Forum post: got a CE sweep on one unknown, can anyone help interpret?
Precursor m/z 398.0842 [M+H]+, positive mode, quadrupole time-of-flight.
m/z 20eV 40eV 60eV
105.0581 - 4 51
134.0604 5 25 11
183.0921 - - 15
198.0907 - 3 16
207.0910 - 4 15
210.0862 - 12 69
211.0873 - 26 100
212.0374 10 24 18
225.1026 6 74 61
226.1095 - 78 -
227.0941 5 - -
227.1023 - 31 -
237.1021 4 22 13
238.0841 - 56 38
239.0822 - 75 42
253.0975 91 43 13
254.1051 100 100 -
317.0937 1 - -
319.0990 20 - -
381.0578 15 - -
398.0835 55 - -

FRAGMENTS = 381.0578 C16H17N2O5S2+; 319.0990 C15H17N3O3S+; 237.1021 C15H13N2O+; 212.0374 C9H10NO3S+; 207.0910 C14H11N2+; 134.0604 C8H8NO+; 105.0581 C7H7N+
FORMULA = C16H19N3O5S2
SMILES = Cc1ccc(C(=O)Nc2ccc(C)c(S(N)(=O)=O)c2)cc1NS(C)(=O)=O
